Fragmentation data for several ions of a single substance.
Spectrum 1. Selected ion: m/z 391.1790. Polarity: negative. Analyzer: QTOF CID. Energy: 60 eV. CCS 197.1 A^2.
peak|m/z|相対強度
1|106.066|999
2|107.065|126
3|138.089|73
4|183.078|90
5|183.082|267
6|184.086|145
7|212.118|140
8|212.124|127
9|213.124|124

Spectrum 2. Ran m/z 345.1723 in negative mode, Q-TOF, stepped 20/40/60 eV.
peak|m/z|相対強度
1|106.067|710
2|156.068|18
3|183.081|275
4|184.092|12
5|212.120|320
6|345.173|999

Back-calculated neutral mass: 346.1808 from 391.1790 as [M+HCOO]-; 346.1796 from 345.1723 as [M-H]-.
Write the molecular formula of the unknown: C21H22N4O. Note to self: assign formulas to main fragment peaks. from the [M+HCOO]- precursor, 212.118 C13H14N3-, 106.066 C7H8N-. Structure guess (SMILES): O=C(Nc1cccc(-c2cn3c(n2)CCCC3)c1)c1cc[nH]c1C1CC1.
